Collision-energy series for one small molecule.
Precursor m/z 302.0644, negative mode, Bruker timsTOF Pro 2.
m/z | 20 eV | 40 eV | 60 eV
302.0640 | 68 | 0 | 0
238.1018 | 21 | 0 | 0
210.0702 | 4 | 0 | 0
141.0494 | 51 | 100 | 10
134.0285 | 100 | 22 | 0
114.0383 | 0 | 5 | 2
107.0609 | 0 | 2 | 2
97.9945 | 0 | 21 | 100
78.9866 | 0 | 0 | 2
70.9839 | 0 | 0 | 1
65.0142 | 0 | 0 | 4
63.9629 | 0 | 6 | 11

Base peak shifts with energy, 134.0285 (C4H8NO2S-) first, then 97.9945 (C3H2N2S-) at the top of the ramp.
- By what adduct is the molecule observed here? [M-H]-
- Product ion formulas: 238.1018 C11H16N3OS-; 141.0494 C6H9N2S-; 134.0285 C4H8NO2S-; 97.9945 C3H2N2S-; 63.9629 O2S-
- Formula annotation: C11H17N3O3S2
- Proposed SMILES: CCCc1cnc(NC(=O)N2CCS(=O)(=O)CC2)s1
